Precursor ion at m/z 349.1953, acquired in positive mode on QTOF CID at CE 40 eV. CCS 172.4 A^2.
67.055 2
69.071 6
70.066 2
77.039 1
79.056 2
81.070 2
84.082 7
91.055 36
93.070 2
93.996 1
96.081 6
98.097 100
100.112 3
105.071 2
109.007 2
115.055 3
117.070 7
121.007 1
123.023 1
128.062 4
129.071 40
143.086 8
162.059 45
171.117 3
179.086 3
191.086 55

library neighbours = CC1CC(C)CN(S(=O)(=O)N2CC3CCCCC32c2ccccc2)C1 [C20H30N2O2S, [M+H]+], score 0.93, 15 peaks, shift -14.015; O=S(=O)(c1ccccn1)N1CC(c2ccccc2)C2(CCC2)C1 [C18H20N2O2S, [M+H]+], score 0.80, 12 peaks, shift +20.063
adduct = [M+H]+
neutral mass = 348.1871
formula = C19H28N2O2S
groups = sulfonamide, benzene ring, piperidine
smiles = CC1CCCN(S(=O)(=O)N2CC3CCCCC32c2ccccc2)C1
name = 7-[(3-methylpiperidin-1-yl)sulfonyl]-6-phenyl-7-azabicyclo[4.2.0]octane
